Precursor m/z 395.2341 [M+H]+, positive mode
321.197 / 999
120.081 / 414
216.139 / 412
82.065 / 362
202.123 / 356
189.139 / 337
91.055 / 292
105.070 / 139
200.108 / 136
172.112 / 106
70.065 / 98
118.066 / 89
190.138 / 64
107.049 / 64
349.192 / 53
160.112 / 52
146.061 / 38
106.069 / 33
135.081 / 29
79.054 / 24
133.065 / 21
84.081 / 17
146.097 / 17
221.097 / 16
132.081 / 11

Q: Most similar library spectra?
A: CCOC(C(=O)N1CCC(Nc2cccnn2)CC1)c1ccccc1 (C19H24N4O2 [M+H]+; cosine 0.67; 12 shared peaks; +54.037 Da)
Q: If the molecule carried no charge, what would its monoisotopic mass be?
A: 394.2256
Q: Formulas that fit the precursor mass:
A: C14H31FN8O2S (-1.6 ppm), C24H30N2O3 (+3.0 ppm), C21H34N2O3S (-5.6 ppm), C18H35ClN2O5 (+8.6 ppm), C22H29F3N2O (+9.2 ppm); 53 CHNOPSFCl formulas within 10 ppm
Q: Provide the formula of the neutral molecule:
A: C24H30N2O3
Q: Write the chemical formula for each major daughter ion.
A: 321.197 C21H25N2O+; 216.139 C14H18NO+; 202.123 C13H16NO+; 120.081 C8H10N+; 82.065 C5H8N+
Q: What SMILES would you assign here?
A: CCOC(C(=O)N1CCC(NC(=O)CCc2ccccc2)CC1)c1ccccc1
Q: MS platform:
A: Bruker timsTOF Pro 2
Q: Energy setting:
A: 40 eV
Q: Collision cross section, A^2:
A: 194.6
